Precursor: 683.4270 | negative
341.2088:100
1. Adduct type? [2M-H]-
2. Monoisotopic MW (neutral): 342.2168
3. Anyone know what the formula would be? C18H26N6O
4. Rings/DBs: 9
5. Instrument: Bruker timsTOF Pro 2
6. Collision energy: 40 eV
7. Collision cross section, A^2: 269.1
